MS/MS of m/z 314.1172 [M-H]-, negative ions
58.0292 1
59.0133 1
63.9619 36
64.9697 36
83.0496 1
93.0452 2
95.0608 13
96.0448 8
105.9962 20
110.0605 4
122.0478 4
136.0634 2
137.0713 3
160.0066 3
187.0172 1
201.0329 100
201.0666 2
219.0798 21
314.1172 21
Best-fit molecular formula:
C13H21N3O4S
Give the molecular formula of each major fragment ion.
219.0798 C8H15N2O3S-; 201.0329 C7H9N2O3S-; 105.9962 C2H4NO2S-; 64.9697 HO2S-; 63.9619 O2S-
Proposed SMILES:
c1(C)onc(C)c1S(=O)(=O)NC1CN(C2CCOCC2)C1
Instrument:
Orbitrap ID-X
Which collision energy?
45% (normalized)
